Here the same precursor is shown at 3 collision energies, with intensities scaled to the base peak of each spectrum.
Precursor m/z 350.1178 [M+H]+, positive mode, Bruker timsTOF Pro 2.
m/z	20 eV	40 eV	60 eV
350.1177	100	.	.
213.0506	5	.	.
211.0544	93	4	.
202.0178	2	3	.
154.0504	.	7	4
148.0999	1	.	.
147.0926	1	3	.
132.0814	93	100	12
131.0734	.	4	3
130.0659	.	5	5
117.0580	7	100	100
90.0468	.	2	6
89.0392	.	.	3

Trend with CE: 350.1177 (C16H20N3O4S+) dominant early, 117.0580 (C8H7N+) dominant late.
Fragments	211.0544 C9H11N2O2S+; 132.0814 C9H10N+; 117.0580 C8H7N+
Formula	C16H19N3O4S
Name	methyl 1-methyl-4-({[1-(pyridin-2-yl)cyclopropyl]methyl}sulfamoyl)-1H-pyrrole-2-carboxylate
Smiles	COC(=O)c1cc(S(=O)(=O)NCC2(c3ccccn3)CC2)cn1C
